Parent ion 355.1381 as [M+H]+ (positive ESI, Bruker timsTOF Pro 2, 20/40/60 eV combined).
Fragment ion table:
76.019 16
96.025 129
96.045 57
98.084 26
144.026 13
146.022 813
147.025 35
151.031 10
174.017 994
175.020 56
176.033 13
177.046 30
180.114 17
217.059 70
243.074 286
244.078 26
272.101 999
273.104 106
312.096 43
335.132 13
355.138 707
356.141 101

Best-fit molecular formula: C16H17F3N4O2
Compound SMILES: Cc1cc(CN2CCN(C(=O)c3cccnc3C(F)(F)F)CC2)on1
